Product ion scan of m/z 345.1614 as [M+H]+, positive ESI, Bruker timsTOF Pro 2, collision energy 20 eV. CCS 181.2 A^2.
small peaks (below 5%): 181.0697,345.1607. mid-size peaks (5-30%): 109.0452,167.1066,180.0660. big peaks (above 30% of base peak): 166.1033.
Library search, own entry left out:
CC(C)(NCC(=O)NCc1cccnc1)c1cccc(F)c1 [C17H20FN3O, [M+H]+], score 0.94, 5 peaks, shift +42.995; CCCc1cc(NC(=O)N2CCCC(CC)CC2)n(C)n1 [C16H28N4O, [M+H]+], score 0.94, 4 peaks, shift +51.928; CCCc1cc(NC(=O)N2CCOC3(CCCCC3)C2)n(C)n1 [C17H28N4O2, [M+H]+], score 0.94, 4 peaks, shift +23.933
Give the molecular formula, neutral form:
C19H21FN2O3
Class-specific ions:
109.0452 = fluorobenzyl
Structural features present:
ester, amide, methoxy, benzene ring, aryl fluoride
What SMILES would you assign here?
COC(=O)c1c(C)[nH]c(C(=O)N(Cc2ccccc2F)C2CC2)c1C
